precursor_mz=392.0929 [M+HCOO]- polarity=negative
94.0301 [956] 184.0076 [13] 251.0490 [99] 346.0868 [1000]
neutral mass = 347.0940
formula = C16H17N3O4S
groups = amide; sulfonamide; benzene ring; pyridine; pyrrolidine
smiles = NC(=O)c1cccc(S(=O)(=O)N2CCC(Oc3cccnc3)C2)c1
instrument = Bruker timsTOF Pro 2
collision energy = 20/40/60 eV combined
ccs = 185.2
